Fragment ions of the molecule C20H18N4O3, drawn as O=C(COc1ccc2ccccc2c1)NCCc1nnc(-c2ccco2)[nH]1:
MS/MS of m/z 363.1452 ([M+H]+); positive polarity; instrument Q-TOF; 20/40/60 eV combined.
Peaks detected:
127.055|0.23; 129.070|0.17; 134.072|0.19; 161.059|0.21; 162.067|0.74; 191.094|0.19; 345.135|0.15; 363.146|1.00
Ion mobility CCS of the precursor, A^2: 183.4
